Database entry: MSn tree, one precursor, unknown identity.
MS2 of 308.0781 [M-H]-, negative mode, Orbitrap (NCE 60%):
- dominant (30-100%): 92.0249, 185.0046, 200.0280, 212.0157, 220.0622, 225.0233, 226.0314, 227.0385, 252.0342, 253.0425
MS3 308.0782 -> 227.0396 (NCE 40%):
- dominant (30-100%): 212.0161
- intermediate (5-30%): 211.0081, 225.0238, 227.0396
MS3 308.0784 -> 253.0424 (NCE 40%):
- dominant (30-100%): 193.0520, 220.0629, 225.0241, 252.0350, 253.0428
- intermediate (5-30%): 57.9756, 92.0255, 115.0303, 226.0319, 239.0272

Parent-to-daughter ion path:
C13H12F2N5S- -(C2H5F2N)-> C11H7N4S-
C13H12F2N5S- -(CH5F2)-> C12H7N5S-
Formula: C13H13F2N5S
Smiles: CCc1cc2c(Nc3cnn(C)c3C(F)F)ncnc2s1
